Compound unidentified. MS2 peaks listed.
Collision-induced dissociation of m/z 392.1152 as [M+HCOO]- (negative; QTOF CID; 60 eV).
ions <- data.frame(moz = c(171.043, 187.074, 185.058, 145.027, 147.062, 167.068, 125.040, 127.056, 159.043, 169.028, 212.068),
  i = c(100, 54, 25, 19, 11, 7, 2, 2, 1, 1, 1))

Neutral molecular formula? C16H20F3NO2S
Please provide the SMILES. CCC(C(=O)NCC1(O)CCSC1)c1cccc(C(F)(F)F)c1
Identity: N-[(3-hydroxythiolan-3-yl)methyl]-2-[3-(trifluoromethyl)phenyl]butanamide
